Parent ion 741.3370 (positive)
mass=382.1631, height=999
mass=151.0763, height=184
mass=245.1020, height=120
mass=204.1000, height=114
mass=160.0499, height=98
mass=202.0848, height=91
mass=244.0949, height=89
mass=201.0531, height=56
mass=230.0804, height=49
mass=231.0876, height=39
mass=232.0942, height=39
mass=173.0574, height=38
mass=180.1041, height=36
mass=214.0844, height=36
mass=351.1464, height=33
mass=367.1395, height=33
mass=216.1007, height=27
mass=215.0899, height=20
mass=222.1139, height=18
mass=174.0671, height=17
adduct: [2M+Na]+
formula: C20H25NO5
smiles: COc1ccc(CN(C)C(=O)COc2ccc(C)cc2OC)c(OC)c1
name: N-[(2,4-dimethoxyphenyl)methyl]-2-(2-methoxy-4-methylphenoxy)-N-methylacetamide
instrument: Bruker timsTOF Pro 2
collision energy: 60 eV
ccs: 282.6
